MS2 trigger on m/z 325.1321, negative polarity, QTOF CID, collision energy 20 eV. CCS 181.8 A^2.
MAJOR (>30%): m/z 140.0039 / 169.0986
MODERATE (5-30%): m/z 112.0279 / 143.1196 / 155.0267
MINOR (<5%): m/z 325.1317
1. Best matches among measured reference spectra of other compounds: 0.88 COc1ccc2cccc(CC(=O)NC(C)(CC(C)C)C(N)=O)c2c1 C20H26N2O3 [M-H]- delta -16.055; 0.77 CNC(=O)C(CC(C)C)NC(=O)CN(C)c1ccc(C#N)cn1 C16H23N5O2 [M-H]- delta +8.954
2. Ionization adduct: [M-H]-
3. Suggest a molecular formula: C16H23ClN2O3
4. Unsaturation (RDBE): 6
5. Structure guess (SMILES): CNC(=O)C(CC(C)C)NC(=O)Cc1ccc(OC)cc1Cl
6. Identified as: 2-[2-(2-chloro-4-methoxyphenyl)acetamido]-N,4-dimethylpentanamide
